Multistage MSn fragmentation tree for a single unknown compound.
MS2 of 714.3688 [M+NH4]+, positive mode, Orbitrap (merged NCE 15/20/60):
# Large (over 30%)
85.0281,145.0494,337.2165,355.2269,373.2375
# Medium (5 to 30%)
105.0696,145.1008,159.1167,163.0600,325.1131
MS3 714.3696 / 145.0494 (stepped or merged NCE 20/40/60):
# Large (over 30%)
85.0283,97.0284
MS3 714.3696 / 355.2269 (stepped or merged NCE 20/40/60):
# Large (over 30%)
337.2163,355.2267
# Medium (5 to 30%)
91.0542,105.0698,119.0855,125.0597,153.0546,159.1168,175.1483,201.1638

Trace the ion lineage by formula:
C35H56NO14+, minus C29H47NO10 gives C6H9O4+
C35H56NO14+, minus C12H25NO11 gives C23H31O3+
Formula: C35H52O14
Smiles: CC12CCC(OC3OC(CO)C(O)C(O)C3OC3OC(CO)C(O)C(O)C3O)CC1=CCC1C2CCC2(C)C(C3=CC(=O)OC3)CCC12O
Name: Xysmalorin
Main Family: Apocynaceae
